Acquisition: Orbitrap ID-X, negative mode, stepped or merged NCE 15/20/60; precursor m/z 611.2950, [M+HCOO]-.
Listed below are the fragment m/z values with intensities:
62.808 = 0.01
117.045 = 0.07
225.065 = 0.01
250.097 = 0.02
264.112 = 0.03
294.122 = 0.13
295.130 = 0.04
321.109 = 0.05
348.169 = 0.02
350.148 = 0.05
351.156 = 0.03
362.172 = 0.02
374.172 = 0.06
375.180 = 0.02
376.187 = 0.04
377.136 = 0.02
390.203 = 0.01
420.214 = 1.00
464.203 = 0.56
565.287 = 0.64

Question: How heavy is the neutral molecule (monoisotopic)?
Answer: 566.2965
Question: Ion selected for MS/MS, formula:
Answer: C29H39N8O7-
Question: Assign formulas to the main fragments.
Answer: 565.287 C28H37N8O5-; 464.203 C23H26N7O4-; 117.045 C7H5N2-
Question: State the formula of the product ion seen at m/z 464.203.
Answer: C23H26N7O4-
Question: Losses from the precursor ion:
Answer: CH2O2 (formic acid from the adduct) to 565.287
Question: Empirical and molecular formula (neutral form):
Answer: C28H38N8O5
Question: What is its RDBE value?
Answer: 14
Question: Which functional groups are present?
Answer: amide, urea, benzene ring, morpholine, pyrazole, pyrimidine
Question: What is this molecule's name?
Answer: HDACs/mTOR Inhibitor 1
Question: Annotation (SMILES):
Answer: CC1CN(C(=O)Nc2ccc(-c3nc(N4CCOCC4)c4cnn(CCCCCCC(=O)NO)c4n3)cc2)CCO1
